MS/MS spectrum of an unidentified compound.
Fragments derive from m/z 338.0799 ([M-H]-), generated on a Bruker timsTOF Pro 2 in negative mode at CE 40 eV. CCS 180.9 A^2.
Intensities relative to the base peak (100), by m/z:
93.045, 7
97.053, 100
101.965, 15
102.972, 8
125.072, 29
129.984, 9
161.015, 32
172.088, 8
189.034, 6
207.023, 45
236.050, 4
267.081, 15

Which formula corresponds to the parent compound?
C14H17N3O5S
What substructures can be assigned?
carboxylic acid; methoxy; aniline nitrogen; sulfonamide; benzene ring; pyrazole
Structure, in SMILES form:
COCCn1cc(S(=O)(=O)N(C)c2ccccc2C(=O)O)cn1
